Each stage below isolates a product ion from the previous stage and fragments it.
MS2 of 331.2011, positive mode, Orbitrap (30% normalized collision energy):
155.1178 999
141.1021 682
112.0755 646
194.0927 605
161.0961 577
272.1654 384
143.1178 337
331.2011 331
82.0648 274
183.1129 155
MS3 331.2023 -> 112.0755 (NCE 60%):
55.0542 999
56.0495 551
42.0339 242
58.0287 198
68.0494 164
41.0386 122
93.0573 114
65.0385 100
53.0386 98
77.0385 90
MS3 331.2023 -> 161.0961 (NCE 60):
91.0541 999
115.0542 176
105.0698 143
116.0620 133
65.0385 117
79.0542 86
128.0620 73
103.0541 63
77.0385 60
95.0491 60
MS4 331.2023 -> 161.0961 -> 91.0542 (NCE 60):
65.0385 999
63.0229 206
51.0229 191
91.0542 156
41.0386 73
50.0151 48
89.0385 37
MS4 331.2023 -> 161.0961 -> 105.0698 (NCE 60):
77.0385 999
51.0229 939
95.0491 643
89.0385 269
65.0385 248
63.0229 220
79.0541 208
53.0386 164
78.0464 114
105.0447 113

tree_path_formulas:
C19H27N2O3+ -(C13H17NO2)-> C6H10NO+
C19H27N2O3+ -(C8H14N2O2)-> C11H13O+ -(C4H6O)-> C7H7+
C19H27N2O3+ -(C8H14N2O2)-> C11H13O+ -(C3H4O)-> C8H9+
1. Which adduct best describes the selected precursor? [M+H]+
2. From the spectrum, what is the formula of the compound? C19H26N2O3
3. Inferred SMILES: CNC(=O)C1CCN(C(=O)COc2ccc3c(c2)CCCC3)CC1
